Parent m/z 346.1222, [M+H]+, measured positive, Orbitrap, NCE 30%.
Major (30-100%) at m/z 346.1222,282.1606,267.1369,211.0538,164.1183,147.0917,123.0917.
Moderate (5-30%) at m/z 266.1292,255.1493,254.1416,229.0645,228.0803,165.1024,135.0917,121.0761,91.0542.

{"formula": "C17H19N3O3S", "smiles": "C(=O)(Cc1ccccc1)Nc1cc2c(cc1C)N(C)S(=O)(=O)N2C"}
